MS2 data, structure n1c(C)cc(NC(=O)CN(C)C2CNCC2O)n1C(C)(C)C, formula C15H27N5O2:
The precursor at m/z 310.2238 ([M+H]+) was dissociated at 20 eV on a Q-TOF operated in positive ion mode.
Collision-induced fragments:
98.072|9 = C4H8N3+
129.103|29 = C6H13N2O+
254.162|100 = C11H20N5O2+
310.223|14 = C15H28N5O2+
